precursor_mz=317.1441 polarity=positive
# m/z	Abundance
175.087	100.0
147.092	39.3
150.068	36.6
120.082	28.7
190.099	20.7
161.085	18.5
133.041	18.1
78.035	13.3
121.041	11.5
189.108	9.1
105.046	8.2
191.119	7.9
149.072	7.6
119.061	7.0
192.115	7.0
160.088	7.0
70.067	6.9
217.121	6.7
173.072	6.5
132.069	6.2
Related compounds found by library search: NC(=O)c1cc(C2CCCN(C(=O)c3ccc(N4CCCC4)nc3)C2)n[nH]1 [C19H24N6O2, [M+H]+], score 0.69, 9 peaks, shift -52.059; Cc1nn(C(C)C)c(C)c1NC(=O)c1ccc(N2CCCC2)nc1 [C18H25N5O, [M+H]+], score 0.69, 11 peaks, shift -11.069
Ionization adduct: [M+H]+
neutral_monoisotopic_mass: 316.1358
Assigned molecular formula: C16H20N4OS
Which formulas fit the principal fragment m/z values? 190.099 C10H12N3O+, 175.087 C10H11N2O+, 150.068 C7H8N3O+, 147.092 C9H11N2+, 133.041 C7H5N2O+
Translate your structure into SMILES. CC(C)(NC(=O)c1ccc(N2CCCC2)nc1)c1nccs1
Instrument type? Bruker timsTOF Pro 2
CE: 60 eV
CCS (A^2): 182.7
